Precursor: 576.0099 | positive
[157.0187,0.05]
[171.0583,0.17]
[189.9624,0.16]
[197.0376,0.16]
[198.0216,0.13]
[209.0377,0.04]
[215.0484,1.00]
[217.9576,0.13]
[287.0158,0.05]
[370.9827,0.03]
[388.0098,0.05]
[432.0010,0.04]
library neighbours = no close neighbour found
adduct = [M+H]+
formula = C17H17N7O8S4
smiles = C1SC2N(C(=O)C2(NC(=O)C2SC(=C(C(N)=O)C(=O)O)S2)OC)C(C(=O)O)=C1CSc1nnnn1C
name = cefotetan
instrument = Orbitrap ID-X
collision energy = NCE 20%
